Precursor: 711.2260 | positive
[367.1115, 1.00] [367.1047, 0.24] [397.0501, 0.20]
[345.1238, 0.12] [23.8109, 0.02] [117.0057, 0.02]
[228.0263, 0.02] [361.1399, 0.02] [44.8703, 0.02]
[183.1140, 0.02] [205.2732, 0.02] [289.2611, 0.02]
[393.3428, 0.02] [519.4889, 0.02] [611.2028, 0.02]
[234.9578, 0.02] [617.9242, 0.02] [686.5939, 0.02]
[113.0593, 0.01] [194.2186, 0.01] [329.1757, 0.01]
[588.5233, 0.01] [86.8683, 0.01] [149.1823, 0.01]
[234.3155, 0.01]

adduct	[2M+Na]+
formula	C18H20N2O3S
smiles	COc1ccc(C)cc1NC(=O)CSCC(=O)Nc1ccccc1
instrument	Bruker timsTOF Pro 2
collision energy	20/40/60 eV combined
ccs	246.4
